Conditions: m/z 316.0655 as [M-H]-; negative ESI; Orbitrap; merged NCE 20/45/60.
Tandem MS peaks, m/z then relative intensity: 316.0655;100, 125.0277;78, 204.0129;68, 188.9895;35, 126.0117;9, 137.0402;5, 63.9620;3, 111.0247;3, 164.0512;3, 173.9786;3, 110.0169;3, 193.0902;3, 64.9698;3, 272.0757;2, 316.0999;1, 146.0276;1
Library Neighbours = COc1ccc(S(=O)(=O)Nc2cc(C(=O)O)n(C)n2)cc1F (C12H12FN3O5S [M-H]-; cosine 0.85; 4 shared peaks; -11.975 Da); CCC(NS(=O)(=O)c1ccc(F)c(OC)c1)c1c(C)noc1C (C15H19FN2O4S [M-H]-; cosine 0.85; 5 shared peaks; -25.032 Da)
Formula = C13H16FNO5S
Fragments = 111.0247 C6H4FO-, 110.0169 C6H3FO-, 63.9620 O2S-
Smiles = COc1ccc(S(=O)(=O)NC2CCC(C(=O)O)C2)cc1F
